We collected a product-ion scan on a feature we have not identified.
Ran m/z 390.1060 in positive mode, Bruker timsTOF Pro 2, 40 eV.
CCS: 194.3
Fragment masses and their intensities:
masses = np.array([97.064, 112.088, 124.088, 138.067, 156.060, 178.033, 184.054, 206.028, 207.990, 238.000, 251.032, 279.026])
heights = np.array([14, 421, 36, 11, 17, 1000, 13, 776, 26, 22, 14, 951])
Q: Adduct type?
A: [M+H]+
Q: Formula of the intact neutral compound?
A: C17H19N5O2S2
Q: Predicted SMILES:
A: Cc1cc(NC(=O)CSc2nc3sc4c(c3c(=O)n2C)CCC4)n(C)n1
